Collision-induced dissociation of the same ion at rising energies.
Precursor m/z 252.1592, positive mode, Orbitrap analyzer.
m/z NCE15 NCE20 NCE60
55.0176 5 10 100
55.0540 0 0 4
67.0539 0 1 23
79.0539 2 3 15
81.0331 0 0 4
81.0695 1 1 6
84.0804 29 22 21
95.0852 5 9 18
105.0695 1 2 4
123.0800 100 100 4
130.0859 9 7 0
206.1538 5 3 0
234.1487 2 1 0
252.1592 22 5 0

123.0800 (C8H11O+) rules the low-energy spectrum, and 55.0176 (C3H3O+) rules the high-energy one.
Question: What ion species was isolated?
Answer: [M+H]+
Question: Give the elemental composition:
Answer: C14H21NO3
Question: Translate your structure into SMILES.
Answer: C(=O)(O)C1(NC(=O)C2CC23CCCC3)CCCC1
